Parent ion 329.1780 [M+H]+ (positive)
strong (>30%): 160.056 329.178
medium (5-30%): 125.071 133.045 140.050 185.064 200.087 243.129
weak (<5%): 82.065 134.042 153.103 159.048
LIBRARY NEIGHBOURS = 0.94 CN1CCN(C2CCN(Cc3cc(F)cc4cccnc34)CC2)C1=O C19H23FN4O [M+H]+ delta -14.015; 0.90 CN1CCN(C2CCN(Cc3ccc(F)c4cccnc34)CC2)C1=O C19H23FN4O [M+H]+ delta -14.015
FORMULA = C18H21FN4O
GROUPS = tertiary amine; urea; benzene ring; pyridine; piperidine; aryl fluoride
NAME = 1-{1-[(6-fluoroquinolin-8-yl)methyl]piperidin-4-yl}imidazolidin-2-one
SMILES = O=C1NCCN1C1CCN(Cc2cc(F)cc3cccnc23)CC1
INSTRUMENT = Bruker timsTOF Pro 2
COLLISION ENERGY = 20/40/60 eV combined
CCS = 173.7
